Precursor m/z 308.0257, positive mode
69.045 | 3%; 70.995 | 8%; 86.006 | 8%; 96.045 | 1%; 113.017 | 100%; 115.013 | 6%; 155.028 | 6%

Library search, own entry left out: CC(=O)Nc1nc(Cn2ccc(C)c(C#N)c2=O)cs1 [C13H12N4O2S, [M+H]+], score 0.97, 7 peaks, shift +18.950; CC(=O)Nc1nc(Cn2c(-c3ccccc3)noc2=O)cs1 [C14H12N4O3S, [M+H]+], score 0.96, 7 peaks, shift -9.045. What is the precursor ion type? [M+H]+. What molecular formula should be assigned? C13H10ClN3O2S. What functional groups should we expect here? amide, nitrile, benzene ring, thiazole, aryl chloride. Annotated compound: N-{4-[(3-chloro-4-cyanophenoxy)methyl]-1,3-thiazol-2-yl}acetamide. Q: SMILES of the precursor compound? CC(=O)Nc1nc(COc2ccc(C#N)c(Cl)c2)cs1. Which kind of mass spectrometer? Bruker timsTOF Pro 2. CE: 40 eV. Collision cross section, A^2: 174.2.
